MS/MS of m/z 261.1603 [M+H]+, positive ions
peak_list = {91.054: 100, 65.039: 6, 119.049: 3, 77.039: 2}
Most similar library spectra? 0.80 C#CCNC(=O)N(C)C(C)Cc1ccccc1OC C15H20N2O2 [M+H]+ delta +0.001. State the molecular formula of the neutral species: C15H20N2O2. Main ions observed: 91.054 C7H7+, 65.039 C5H5+. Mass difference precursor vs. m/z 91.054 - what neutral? C8H14N2O2. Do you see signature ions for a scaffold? 91.054 = benzyl/tropylium, 77.039 = phenyl. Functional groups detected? amide; secondary amine; benzene ring; piperazine. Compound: 1-(2,3-dihydro-1-benzofuran-2-carbonyl)-3,5-dimethylpiperazine. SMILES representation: CC1CN(C(=O)C2Cc3ccccc3O2)CC(C)N1. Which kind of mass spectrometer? Bruker timsTOF Pro 2. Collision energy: 60 eV. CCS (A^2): 163.5.
